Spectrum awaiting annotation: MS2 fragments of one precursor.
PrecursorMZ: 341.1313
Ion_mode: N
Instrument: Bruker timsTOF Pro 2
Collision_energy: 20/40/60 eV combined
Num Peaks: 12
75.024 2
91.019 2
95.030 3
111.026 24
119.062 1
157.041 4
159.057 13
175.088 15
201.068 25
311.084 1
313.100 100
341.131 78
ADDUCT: [M-H]-
FORMULA: C19H19FN2O3
SMILES: CCOc1c(F)cccc1C(=O)Nc1ccc2c(c1)CCCC(=O)N2
